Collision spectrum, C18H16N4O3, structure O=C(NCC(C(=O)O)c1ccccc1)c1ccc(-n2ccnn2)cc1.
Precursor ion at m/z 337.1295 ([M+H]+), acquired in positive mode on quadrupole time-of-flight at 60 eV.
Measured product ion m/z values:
75.024:4[C6H3+] 76.032:4[C6H4+] 77.039:4[C6H5+] 89.039:13[C7H5+] 91.042:4[C6H5N+] 91.055:2[C7H7+] 103.055:2[C8H7+] 104.026:6 116.050:9[C8H6N+] 144.047:4[C9H6NO+] 145.064:100 201.078:2[C10H9N4O+]
Ion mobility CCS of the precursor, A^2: 193.5
